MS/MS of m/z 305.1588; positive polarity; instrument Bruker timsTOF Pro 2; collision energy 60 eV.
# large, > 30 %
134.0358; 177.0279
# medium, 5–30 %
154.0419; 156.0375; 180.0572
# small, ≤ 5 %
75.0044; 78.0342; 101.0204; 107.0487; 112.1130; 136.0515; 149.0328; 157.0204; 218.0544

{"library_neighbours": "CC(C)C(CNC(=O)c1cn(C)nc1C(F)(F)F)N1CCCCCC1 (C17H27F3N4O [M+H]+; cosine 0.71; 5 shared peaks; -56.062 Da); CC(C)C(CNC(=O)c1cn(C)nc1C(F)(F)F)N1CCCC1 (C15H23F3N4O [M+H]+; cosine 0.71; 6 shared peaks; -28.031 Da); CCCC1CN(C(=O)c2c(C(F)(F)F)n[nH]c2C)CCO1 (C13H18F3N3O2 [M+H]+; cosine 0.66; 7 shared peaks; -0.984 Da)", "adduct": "[M+H]+", "neutral_mass": "304.1511", "formula": "C13H19F3N4O", "precursor_ion": "C13H20F3N4O+", "fragments": "218.0544 C8H7F3N3O+, 180.0572 C8H7FN3O+, 177.0279 C6H4F3N2O+, 154.0419 C6H5FN3O+, 134.0358 C6H4N3O+", "name": "1-methyl-N-[2-(piperidin-1-yl)ethyl]-5-(trifluoromethyl)-1H-pyrazole-4-carboxamide", "smiles": "Cn1ncc(C(=O)NCCN2CCCCC2)c1C(F)(F)F"}
